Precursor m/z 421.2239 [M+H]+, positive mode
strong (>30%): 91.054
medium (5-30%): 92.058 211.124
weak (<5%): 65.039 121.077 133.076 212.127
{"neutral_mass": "420.2161", "formula": "C24H28N4O3", "rdbe": "13", "smiles": "O=C(CN1C(=O)C2CCCCC2C1=O)NC1CCCc2c1cnn2Cc1ccccc1", "name": "N-(1-benzyl-4,5,6,7-tetrahydro-1H-indazol-4-yl)-2-(1,3-dioxo-octahydro-1H-isoindol-2-yl)acetamide", "instrument": "Bruker timsTOF Pro 2", "collision_energy": "60 eV", "ccs": "205.4"}
